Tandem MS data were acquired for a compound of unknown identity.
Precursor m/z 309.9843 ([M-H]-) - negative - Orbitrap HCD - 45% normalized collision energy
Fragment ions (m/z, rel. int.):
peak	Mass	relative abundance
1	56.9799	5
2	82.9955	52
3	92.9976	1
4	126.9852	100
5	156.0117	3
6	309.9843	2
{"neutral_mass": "310.9922", "fragments": "156.0117 C6H6NO2S-; 126.9852 C5H3O2S-; 82.9955 C4H3S-", "formula": "C12H9NO5S2", "rdbe": "9", "smiles": "O=C(O)c1ccc(C(=O)NS(=O)(=O)c2ccccc2)s1"}
